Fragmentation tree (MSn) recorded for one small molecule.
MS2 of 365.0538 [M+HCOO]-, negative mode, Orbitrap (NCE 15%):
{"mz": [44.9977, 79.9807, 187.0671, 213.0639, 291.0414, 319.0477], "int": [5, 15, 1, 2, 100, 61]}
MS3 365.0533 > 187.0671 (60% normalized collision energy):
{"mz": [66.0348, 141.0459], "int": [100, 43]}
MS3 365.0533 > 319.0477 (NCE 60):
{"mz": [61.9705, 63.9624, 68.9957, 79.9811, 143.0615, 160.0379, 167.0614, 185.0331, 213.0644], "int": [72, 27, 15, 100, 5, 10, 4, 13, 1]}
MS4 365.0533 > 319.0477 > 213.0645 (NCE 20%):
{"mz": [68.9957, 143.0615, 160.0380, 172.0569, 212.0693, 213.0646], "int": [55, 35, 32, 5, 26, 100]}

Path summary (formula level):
C12H12F3N4O4S- -(CH2O2)-> C11H10F3N4O2S-
{"formula": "C11H11F3N4O2S", "smiles": "NS(=O)(=O)CCc1cn(-c2ccccc2C(F)(F)F)nn1"}
